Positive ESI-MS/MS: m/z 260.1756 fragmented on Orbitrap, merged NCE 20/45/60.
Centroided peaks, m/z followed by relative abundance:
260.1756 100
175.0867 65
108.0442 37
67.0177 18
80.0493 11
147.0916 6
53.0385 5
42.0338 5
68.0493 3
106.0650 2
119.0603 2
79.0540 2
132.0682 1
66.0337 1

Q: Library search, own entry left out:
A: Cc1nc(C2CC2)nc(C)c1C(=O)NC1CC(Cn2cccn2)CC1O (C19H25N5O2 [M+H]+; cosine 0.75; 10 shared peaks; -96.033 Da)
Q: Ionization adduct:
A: [M+H]+
Q: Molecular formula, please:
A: C15H21N3O
Q: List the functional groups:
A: amide; pyrimidine
Q: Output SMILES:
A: Cc1nc(C2CC2)nc(C)c1C(=O)NCC1CCC1
